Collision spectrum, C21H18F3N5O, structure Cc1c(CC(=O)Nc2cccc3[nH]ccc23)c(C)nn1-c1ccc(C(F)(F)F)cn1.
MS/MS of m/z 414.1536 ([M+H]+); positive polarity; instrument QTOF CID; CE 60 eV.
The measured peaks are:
106.0655	87
116.0499	163
117.0575	82
132.0686	90
133.0767	396
144.0685	67
146.0218	324
168.0686	60
184.0875	65
187.0493	127
199.0493	88
213.0643	594
227.0801	297
237.0645	389
238.0624	136
254.0909	999
